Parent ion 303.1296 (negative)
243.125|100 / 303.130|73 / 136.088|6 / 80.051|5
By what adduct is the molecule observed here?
[M-H]-
Monoisotopic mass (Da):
304.1358
Molecular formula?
C15H20N4OS
State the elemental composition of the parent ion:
C15H19N4OS-
Determine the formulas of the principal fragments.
243.125 C13H15N4O-, 136.088 C7H10N3-, 80.051 C5H6N-
Calc. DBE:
8
Structural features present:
amide; thioether; pyrazole
In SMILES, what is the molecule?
CCn1cc(C2CSCCN2C(=O)c2c[nH]cc2C)cn1
Which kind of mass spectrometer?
Bruker timsTOF Pro 2
Which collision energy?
20 eV
Collision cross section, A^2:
174.7
